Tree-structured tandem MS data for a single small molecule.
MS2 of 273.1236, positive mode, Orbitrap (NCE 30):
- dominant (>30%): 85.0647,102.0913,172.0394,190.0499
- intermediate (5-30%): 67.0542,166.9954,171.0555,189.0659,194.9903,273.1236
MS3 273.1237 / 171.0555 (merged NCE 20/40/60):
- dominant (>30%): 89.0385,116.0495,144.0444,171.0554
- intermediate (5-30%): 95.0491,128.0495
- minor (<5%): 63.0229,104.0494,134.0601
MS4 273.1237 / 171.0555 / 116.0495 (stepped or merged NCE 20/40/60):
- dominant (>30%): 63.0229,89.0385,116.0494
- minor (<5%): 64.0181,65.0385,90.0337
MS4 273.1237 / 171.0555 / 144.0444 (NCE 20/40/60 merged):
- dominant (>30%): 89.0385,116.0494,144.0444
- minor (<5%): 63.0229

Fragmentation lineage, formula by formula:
C15H17N2O3+, minus C5H10O2 gives C10H7N2O+, minus C2HNO gives C8H6N+
C15H17N2O3+, minus C5H10O2 gives C10H7N2O+, minus CHN gives C9H6NO+
Precursor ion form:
[M+H]+
MolecularFormula:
C15H16N2O3
Q: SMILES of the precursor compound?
O=C(NCC1CCCO1)c1c[nH]c2ccccc2c1=O
